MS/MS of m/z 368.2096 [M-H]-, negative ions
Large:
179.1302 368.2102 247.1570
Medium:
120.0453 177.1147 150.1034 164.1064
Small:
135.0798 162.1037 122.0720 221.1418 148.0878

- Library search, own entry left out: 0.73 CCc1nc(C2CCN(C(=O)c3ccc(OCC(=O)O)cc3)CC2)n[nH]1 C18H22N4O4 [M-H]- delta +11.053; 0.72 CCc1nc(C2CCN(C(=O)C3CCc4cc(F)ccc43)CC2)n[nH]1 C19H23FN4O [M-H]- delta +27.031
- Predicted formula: C20H27N5O2
- Fragment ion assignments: 247.1570 C13H19N4O-; 179.1302 C9H15N4-; 177.1147 C9H13N4-; 164.1064 C10H14NO-; 162.1037 C9H12N3-; 150.1034 C8H12N3-; 135.0798 C9H11O-; 120.0453 C7H6NO-
- Structure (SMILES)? CCc1nc(C2CCN(C(=O)CC(C)NC(=O)c3ccccc3)CC2)n[nH]1
- MS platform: Bruker timsTOF Pro 2
- CE: stepped 20/40/60 eV
- CCS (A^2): 189.0
